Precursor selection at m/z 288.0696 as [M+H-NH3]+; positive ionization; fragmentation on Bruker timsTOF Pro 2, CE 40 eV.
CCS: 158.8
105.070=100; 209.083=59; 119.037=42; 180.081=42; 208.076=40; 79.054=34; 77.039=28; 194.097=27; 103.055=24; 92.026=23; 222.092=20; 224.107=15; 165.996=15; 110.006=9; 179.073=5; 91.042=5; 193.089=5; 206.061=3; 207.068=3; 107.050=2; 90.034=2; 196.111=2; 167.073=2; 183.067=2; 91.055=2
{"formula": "C15H16N2O3S", "fragments": "119.037 C7H5NO+, 105.070 C8H9+, 79.054 C6H7+", "groups": "amide, aniline nitrogen, sulfonamide, benzene ring", "smiles": "Cc1ccc(C)c(S(=O)(=O)Nc2ccccc2C(N)=O)c1"}
